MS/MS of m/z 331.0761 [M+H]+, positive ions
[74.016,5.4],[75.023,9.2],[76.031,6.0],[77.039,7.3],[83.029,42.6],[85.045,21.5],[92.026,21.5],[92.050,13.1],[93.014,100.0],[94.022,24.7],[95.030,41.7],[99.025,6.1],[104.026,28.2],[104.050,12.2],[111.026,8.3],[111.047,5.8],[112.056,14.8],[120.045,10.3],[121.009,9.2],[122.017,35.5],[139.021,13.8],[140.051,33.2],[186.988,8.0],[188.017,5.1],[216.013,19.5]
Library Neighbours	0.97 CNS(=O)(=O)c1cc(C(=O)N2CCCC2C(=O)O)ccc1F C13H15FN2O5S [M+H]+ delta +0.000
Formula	C13H15FN2O5S
Fragments	216.013 C8H7FNO3S+; 121.009 C7H2FO+; 95.030 C6H4F+; 94.022 C6H3F+; 93.014 C6H2F+; 77.039 C6H5+; 76.031 C6H4+; 75.023 C6H3+
Diagnostic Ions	77.039 = phenyl
Groups	carboxylic acid; amide; sulfonamide; benzene ring; pyrrolidine; aryl fluoride
Smiles	CNS(=O)(=O)c1cc(C(=O)N2CCC(C(=O)O)C2)ccc1F
Name	1-[4-fluoro-3-(methylsulfamoyl)benzoyl]pyrrolidine-3-carboxylic acid
Instrument	Bruker timsTOF Pro 2
Collision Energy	60 eV
Ccs	174.5
